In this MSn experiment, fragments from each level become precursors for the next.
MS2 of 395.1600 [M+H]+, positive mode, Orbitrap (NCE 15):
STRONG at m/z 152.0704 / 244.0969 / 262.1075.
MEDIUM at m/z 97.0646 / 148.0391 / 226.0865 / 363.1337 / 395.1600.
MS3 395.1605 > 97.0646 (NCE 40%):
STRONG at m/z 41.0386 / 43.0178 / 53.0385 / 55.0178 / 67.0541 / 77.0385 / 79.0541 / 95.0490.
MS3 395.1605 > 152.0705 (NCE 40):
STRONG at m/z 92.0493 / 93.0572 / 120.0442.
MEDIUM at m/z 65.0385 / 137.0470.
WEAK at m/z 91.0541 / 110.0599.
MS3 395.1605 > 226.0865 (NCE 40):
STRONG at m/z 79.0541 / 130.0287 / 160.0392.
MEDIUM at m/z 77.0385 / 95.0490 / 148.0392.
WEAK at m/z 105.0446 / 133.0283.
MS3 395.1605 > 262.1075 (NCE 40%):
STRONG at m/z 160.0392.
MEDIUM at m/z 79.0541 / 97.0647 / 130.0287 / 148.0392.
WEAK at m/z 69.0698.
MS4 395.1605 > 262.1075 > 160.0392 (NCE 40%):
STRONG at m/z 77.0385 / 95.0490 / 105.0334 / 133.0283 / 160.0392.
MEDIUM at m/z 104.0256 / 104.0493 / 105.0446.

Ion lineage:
C22H23N2O5+ -(C16H14N2O4)-> C6H9O+
C22H23N2O5+ -(C14H13NO3)-> C8H10NO2+
C22H23N2O5+ -(C8H11NO3)-> C14H12NO2+
1. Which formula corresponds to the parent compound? C22H22N2O5
2. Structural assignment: COC(=O)c1ccc(NC(=O)CCCCCN2C(=O)c3ccccc3C2=O)cc1
